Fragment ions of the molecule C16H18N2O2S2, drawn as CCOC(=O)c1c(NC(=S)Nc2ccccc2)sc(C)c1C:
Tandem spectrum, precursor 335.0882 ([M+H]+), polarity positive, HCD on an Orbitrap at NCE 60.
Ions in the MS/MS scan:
> (65.0384,3)
> (92.0492,6) C6H6N+
> (93.0570,4) C6H7N+
> (95.0489,4)
> (99.0260,8)
> (109.0103,4) C6H5S+
> (110.0182,4) C6H6S+
> (126.0369,36) C6H8NS+
> (136.0213,15) C7H6NS+
> (154.0317,100) C7H8NOS+
> (167.9933,9) C7H6NS2+
> (195.9881,37) C8H6NOS2+
